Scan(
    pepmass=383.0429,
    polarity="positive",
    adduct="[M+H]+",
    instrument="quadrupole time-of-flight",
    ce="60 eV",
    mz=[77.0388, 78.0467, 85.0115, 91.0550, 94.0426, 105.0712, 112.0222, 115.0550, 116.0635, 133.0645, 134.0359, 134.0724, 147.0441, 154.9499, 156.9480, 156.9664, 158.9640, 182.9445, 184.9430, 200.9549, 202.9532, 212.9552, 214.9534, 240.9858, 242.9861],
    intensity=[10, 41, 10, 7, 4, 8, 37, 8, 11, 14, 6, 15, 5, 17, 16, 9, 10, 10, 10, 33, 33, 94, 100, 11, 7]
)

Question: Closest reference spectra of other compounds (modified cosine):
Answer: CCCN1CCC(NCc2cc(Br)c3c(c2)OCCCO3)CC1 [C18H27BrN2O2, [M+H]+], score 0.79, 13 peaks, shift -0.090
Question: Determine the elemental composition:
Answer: C16H19BrN2O2S
Question: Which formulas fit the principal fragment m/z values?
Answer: 212.9552 C8H6BrO2+, 200.9549 C7H6BrO2+, 154.9499 C6H4Br+, 134.0724 C9H10O+, 112.0222 C5H6NS+
Question: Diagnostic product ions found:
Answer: 77.0388 = phenyl
Question: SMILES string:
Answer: Cc1ncsc1CN(C)Cc1cc2c(cc1Br)OCCCO2
